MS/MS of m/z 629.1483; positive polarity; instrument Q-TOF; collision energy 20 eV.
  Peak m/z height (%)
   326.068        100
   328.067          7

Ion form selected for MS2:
[2M+Na]+
Empirical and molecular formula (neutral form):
C13H13N5O2S
Identify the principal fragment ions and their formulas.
326.068 C13H13N5NaO2S+
